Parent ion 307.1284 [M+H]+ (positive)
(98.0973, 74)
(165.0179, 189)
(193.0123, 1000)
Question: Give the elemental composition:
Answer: C16H19FN2OS
Question: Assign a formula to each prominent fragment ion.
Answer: 193.0123 C10H6FOS+; 165.0179 C9H6FS+; 98.0973 C6H12N+
Question: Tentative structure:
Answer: C1NCCC(NC(=O)c2sc3cccc(F)c3c2C)C1C
Question: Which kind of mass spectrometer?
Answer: Bruker timsTOF Pro 2
Question: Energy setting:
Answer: 40 eV
Question: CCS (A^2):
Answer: 174.4
